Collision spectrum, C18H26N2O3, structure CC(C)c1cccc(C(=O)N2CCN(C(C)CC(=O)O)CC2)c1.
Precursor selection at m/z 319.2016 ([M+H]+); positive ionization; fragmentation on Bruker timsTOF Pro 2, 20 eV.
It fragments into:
113.108 = 8.7, 147.081 = 55.2, 171.113 = 2.1, 190.123 = 2.3, 259.181 = 48.9, 276.160 = 3.5, 319.202 = 100.0
